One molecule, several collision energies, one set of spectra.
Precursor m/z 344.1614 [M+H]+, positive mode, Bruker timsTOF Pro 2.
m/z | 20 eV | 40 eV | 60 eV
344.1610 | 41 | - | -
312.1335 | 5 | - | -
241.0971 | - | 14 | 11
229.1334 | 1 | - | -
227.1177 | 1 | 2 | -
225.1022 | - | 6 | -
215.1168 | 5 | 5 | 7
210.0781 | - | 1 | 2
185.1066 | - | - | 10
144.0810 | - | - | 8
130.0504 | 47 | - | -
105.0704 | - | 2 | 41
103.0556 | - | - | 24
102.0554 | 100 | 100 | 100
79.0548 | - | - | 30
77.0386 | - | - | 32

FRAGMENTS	241.0971 C14H13N2O2+, 185.1066 C12H13N2+, 130.0504 C5H8NO3+, 105.0704 C8H9+, 102.0554 C4H8NO2+, 79.0548 C6H7+, 77.0386 C6H5+
FORMULA	C18H21N3O4
SMILES	COC(=O)N(C)CC(=O)Nc1cccnc1Oc1cccc(C)c1C
NAME	methyl N-({[2-(2,3-dimethylphenoxy)pyridin-3-yl]carbamoyl}methyl)-N-methylcarbamate
